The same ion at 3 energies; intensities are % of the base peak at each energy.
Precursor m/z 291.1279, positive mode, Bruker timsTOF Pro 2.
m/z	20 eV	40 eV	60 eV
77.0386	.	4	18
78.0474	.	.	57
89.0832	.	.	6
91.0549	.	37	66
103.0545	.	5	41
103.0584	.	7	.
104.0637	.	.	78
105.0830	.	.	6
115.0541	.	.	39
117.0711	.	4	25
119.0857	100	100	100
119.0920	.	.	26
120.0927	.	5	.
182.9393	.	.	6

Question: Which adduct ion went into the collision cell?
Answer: [M+H]+
Question: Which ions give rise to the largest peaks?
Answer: 119.0857 C9H11+; 117.0711 C9H9+; 104.0637 C8H8+; 103.0545 C8H7+; 91.0549 C7H7+; 77.0386 C6H5+
Question: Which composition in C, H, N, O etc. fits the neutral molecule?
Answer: C14H18N4OS
Question: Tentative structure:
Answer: c1(C)nnc(SCc2cc(C)ccc2C)n1CC(N)=O
Question: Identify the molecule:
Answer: 2-(3-{[(2,5-dimethylphenyl)methyl]sulfanyl}-5-methyl-4H-1,2,4-triazol-4-yl)acetamide
